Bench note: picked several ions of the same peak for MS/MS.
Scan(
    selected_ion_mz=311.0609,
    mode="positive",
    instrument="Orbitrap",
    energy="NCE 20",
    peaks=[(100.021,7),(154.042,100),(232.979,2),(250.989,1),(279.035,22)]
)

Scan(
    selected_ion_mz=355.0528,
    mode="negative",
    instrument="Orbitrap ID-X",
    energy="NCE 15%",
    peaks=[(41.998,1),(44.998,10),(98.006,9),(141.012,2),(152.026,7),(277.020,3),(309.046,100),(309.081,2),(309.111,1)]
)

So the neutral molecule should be 310.0536 from 311.0609 as [M+H]+; 310.0546 from 355.0528 as [M+HCOO]-.
Determine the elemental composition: C14H15ClN2O2S. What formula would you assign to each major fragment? from the [M+H]+ precursor, 279.035 C13H12ClN2OS+, 154.042 C8H9ClN+, 100.021 C4H6NS+. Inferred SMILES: COC(CNC(=O)Nc1cccs1)c1ccccc1Cl.
